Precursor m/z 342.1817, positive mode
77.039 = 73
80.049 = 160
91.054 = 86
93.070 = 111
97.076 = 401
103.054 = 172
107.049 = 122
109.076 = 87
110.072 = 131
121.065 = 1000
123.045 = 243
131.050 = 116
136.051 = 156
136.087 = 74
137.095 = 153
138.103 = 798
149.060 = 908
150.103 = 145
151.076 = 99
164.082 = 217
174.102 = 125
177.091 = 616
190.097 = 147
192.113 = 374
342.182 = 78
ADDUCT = [M+H]+
FORMULA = C19H23N3O3
GROUPS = amide; benzene ring; pyrazole
SMILES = c1c(NC(=O)C2COc3ccc(OCC)cc3C2)c(C2CC2)nn1C
INSTRUMENT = Bruker timsTOF Pro 2
COLLISION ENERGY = 40 eV
CCS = 185.9
